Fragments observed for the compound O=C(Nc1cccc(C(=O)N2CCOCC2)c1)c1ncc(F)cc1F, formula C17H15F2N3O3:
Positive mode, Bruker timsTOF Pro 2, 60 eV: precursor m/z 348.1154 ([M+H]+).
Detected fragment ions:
Intermediate [5-30%]	120.030 / 127.099
Dominant [>30%]	114.015 / 151.034 / 178.045 / 206.043
